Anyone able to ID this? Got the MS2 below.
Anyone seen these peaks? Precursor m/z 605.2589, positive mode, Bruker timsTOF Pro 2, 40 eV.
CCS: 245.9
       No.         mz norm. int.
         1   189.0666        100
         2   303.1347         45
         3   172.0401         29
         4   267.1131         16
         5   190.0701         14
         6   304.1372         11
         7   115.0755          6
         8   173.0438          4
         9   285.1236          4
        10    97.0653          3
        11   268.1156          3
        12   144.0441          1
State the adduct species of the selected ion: [2M+H]+
Mass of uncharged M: 302.1267
Which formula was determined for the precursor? C32H37N4O8+
Which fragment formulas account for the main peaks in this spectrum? 303.1347 C16H19N2O4+, 267.1131 C16H15N2O2+, 189.0666 C10H9N2O2+, 172.0401 C10H6NO2+, 115.0755 C6H11O2+
Fragment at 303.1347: C16H19N2O4+
So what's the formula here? C16H18N2O4
Rings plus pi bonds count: 9
What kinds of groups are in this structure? carboxylic acid, amide, benzene ring, pyridine
In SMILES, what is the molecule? CC(C)(CCC(=O)O)NC(=O)c1cc2ccccc2c(=O)[nH]1
